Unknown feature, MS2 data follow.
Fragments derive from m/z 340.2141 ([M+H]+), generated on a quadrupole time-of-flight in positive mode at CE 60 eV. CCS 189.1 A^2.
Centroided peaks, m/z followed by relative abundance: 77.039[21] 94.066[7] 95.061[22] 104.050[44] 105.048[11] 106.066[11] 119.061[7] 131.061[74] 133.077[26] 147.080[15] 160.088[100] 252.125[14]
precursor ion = C19H26N5O+
fragments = 160.088 C9H10N3+; 131.061 C8H7N2+; 104.050 C7H6N+
formula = C19H25N5O
rdbe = 10
groups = nitrile; pyridine; pyrrolidine; pyrazole
smiles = c1(C#N)c(C)cc(C)nc1N1CC(COCC)C(c2cnn(C)c2)C1
name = 2-[(3S,4R)-3-(ethoxymethyl)-4-(1-methyl-1H-pyrazol-4-yl)pyrrolidin-1-yl]-4,6-dimethylpyridine-3-carbonitrile
